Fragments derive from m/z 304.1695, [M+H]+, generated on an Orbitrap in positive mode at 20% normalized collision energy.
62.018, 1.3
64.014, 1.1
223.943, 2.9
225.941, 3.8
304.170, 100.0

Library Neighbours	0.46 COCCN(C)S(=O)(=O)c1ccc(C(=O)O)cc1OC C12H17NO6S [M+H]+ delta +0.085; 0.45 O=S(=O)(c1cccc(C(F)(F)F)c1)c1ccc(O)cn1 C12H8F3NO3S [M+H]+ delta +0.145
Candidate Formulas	C13H22F5NO (+0.2 ppm), C21H21NO (-0.3 ppm), C16H21F4N (+4.0 ppm), C14H18FN7 (+4.8 ppm); 10 CHNOPSFCl formulas within 5 ppm
Formula	C21H21NO
